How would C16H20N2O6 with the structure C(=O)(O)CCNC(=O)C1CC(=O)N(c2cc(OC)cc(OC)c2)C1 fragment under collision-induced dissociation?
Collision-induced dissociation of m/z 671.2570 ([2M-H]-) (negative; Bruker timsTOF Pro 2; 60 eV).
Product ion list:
strong (>30%): 98.0244 110.0244 182.0455
medium (5-30%): 152.0712 170.0463 263.1039 335.1241
weak (<5%): 88.0399
